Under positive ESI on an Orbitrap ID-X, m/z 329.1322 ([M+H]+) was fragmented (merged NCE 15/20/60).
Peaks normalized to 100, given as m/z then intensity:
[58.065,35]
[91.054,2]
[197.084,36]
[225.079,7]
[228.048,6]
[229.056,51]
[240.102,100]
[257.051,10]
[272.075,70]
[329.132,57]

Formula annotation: C18H20N2O2S. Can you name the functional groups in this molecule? methoxy, primary amine, thioether, benzene ring, pyridine. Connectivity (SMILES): COc1ccc2nc3ccc(OC)cc3c(SCCCN)c2c1.
